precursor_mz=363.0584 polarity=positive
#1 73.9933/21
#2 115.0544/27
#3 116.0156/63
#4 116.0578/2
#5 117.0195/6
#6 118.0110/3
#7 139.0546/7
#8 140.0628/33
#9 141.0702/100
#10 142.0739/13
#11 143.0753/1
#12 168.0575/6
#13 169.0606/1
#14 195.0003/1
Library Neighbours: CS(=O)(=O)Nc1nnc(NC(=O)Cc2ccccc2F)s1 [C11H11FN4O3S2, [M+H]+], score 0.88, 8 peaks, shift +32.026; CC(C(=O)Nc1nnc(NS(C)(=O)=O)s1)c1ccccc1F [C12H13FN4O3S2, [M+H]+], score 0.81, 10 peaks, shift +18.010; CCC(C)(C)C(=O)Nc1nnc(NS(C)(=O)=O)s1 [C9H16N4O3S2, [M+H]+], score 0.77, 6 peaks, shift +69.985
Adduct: [M+H]+
Neutral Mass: 362.0507
Candidate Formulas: C14H13ClF6O2 (+0.8 ppm), C15H14N4O3S2 (+1.1 ppm), C11H13F2N6O2PS (-4.2 ppm); 159 CHNOPSFCl formulas within 10 ppm
Formula: C15H14N4O3S2
Fragments: 141.0702 C11H9+, 140.0628 C11H8+, 139.0546 C11H7+
Smiles: c1ccc2ccc(CC(=O)Nc3nnc(NS(C)(=O)=O)s3)cc2c1
Name: N-(5-methanesulfonamido-1,3,4-thiadiazol-2-yl)-2-(naphthalen-2-yl)acetamide
Instrument: Bruker timsTOF Pro 2
Collision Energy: 60 eV
Ccs: 188.4
